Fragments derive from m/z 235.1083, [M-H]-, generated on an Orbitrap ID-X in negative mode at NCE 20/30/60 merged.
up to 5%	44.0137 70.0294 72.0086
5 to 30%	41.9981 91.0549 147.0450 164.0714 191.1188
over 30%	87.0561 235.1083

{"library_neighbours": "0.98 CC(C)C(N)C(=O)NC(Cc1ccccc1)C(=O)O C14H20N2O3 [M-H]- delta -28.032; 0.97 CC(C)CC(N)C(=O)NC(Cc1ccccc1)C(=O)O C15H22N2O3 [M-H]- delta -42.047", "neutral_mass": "236.1161", "candidate_formulas": "C10H18F2N2S (-1.3 ppm), C7H17ClN6O (+1.4 ppm), C12H16N2O3 (-2.2 ppm), C6H17N6O2P (+2.2 ppm)", "formula": "C12H16N2O3", "fragments": "191.1188 C11H15N2O-; 164.0714 C9H10NO2-; 147.0450 C9H7O2-; 91.0549 C7H7-; 87.0561 C3H7N2O-", "neutral_losses": "CO2 (carbon dioxide) to 191.1188", "diagnostic_ions": "41.9981 = cyanate", "class": "Organic acids and derivatives > Carboxylic acids and derivatives > Amino acids, peptides, and analogues", "smiles": "CC(N)C(=O)NC(Cc1ccccc1)C(=O)O", "name": "Ala-phe"}
